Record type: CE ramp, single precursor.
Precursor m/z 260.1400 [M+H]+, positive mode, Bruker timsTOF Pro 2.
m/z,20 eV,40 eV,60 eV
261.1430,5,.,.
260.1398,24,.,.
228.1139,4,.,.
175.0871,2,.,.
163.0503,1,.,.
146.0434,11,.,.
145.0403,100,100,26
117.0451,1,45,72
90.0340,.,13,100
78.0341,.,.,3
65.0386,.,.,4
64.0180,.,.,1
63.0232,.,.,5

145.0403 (C8H5N2O+) rules the low-energy spectrum, and 90.0340 (C6H4N+) rules the high-energy one.
Question: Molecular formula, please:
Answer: C14H17N3O2
Question: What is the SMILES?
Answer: COCCN(C(=O)c1cn2ccccc2n1)C1CC1
